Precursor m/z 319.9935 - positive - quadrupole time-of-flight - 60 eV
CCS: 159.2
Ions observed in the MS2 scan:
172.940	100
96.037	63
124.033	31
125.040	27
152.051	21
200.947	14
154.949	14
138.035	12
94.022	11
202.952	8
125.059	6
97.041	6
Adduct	[M+H]+
Formula	C11H11BrFNO4
Smiles	O=C(O)CCNC(=O)COc1ccc(F)cc1Br
Name	3-[2-(2-bromo-4-fluorophenoxy)acetamido]propanoic acid
